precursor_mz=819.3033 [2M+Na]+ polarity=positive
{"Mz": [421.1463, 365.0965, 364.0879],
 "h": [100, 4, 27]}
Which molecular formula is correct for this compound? C18H21F3N4O3. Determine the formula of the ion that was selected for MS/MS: C36H42F6N8NaO6+. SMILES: O=C(CN1CCN(C(=O)c2ccccc2C(F)(F)F)CC1)NC(=O)NC1CC1. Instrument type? Bruker timsTOF Pro 2. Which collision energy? 40 eV. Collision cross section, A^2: 266.2.
